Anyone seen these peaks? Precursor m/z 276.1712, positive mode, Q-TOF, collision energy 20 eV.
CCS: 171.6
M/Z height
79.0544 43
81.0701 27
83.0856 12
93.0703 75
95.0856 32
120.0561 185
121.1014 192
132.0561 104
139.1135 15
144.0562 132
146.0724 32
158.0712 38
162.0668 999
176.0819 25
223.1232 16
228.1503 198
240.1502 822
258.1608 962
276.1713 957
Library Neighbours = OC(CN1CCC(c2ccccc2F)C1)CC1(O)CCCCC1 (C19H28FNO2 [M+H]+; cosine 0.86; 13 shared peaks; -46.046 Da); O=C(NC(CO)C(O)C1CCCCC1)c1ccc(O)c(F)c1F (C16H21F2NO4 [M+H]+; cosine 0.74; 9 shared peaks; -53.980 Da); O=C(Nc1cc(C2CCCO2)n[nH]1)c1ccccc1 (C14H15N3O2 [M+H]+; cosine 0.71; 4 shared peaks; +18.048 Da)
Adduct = [M+H]+
Formula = C15H21N3O2
Smiles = N#Cc1ccc(NC(CO)C(O)C2CCCCC2)nc1
Name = 6-[(1-cyclohexyl-1,3-dihydroxypropan-2-yl)amino]pyridine-3-carbonitrile
